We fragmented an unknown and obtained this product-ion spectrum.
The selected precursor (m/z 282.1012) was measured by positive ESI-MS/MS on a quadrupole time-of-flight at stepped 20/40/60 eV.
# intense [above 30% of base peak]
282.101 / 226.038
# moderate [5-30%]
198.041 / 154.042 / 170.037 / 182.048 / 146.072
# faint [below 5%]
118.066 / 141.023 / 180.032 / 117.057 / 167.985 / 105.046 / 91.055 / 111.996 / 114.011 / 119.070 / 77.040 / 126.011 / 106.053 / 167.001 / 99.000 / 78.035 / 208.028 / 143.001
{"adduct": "[M+H]+", "formula": "C13H16ClN3O2", "name": "1-butyl-5-chloro-3,6-dimethyl-1H-pyrazolo[3,4-b]pyridine-4-carboxylic acid", "smiles": "CCCCn1nc(C)c2c(C(=O)O)c(Cl)c(C)nc21"}
